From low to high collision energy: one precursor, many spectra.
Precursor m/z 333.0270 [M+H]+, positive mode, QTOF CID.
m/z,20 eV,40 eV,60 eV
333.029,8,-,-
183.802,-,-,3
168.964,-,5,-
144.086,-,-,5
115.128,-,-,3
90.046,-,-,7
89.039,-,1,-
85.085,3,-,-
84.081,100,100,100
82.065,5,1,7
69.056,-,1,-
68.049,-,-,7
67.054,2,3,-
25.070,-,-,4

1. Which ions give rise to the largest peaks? 84.081 C5H10N+
2. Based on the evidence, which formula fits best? C12H17BrN2O2S
3. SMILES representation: c1ccc(S(=O)(=O)NC(CN)C2CC2)c(Br)c1C
